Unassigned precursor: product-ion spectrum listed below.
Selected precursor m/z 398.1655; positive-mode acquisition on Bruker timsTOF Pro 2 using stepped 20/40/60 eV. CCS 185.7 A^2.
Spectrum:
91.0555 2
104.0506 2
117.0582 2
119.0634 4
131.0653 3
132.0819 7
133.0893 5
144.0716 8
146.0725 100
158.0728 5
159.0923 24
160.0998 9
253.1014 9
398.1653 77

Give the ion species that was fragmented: [M+H]+
Neutral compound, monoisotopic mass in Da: 397.1572
Give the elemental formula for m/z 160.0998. C10H12N2+
So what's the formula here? C20H23N5O2S
IHD? 12
Structure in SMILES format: CCS(=O)(=O)N1CCc2c(cccc2NCc2ncnn2-c2ccccc2)C1
